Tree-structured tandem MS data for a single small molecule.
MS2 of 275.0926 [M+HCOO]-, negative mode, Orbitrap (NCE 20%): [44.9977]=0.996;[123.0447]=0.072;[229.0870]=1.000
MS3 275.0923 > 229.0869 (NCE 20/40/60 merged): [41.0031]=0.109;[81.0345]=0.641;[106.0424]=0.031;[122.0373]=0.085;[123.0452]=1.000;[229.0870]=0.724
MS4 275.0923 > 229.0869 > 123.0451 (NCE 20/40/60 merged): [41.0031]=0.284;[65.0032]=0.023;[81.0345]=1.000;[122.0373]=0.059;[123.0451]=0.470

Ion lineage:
C15H15O5- -(CH2O2)-> C14H13O3- -(C7H6O)-> C7H7O2-
Deduce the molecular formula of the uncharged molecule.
C14H14O3
So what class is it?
Phenylpropanoids and polyketides > Stilbenes
Predicted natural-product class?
Shikimates and Phenylpropanoids / Stilbenoids
Record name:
Dihydroresveratrol
Proposed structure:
Oc1ccc(CCc2cc(O)cc(O)c2)cc1
Taxa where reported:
Hydrangea serrata, Hydrangea macrophylla
